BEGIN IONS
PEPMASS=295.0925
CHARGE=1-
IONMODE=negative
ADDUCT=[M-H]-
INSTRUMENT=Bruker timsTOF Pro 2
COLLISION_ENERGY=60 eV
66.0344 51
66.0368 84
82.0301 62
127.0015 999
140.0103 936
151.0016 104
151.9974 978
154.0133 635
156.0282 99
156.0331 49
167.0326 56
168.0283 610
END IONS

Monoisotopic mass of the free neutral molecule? 296.0995
Parent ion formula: C14H16FN2O2S-
Main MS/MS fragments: 168.0283 C8H7FNS-, 154.0133 C7H5FNS-, 151.9974 C7H3FNS-, 140.0103 C7H5FS-, 127.0015 C6H4FS-
m/z 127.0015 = C6H4FS-
Loss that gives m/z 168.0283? C6H9NO2
Which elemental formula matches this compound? C14H17FN2O2S
IHD? 7
Present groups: amide; alcohol; secondary amine; thioether; benzene ring; pyrrolidine; aryl fluoride
Annotation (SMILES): C1(C(=O)NC2CCSc3ccc(F)cc32)CC(O)CN1
Any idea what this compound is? N-(6-fluoro-3,4-dihydro-2H-1-benzothiopyran-4-yl)-4-hydroxypyrrolidine-2-carboxamide
